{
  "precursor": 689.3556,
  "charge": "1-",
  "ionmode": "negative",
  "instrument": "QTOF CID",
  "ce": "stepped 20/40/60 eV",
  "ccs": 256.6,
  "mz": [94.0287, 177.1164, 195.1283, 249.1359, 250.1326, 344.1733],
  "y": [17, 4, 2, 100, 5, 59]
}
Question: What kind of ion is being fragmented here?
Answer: [2M-H]-
Question: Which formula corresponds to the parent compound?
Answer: C17H23N5O3
Question: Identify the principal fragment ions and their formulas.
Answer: 344.1733 C17H22N5O3-; 249.1359 C12H17N4O2-; 177.1164 C9H13N4-; 94.0287 C5H4NO-
Question: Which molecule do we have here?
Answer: 1-{3-oxo-3-[2-(3-propyl-1H-1,2,4-triazol-5-yl)morpholin-4-yl]propyl}-1,2-dihydropyridin-2-one
Question: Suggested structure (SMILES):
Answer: CCCc1n[nH]c(C2CN(C(=O)CCn3ccccc3=O)CCO2)n1
